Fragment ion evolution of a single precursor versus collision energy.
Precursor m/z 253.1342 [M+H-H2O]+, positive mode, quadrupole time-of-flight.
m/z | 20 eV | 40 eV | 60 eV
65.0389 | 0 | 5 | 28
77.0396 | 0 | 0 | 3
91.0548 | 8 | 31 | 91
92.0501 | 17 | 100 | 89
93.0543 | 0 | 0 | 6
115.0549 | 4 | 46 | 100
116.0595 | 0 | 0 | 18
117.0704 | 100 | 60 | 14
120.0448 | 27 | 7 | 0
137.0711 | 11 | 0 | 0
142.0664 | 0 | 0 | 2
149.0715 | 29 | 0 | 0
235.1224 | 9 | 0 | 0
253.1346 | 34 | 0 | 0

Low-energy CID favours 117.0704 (C9H9+), whereas high-energy CID favours 115.0549 (C9H7+).
What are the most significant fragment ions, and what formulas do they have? 149.0715 C8H9N2O+; 137.0711 C7H9N2O+; 120.0448 C7H6NO+; 117.0704 C9H9+; 115.0549 C9H7+; 92.0501 C6H6N+; 91.0548 C7H7+
Chemical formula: C16H18N2O2
Can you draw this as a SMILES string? Cc1cccc(C(=O)NCC(O)Cc2ccccc2)n1
Name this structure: N-(2-hydroxy-3-phenylpropyl)-6-methylpyridine-2-carboxamide
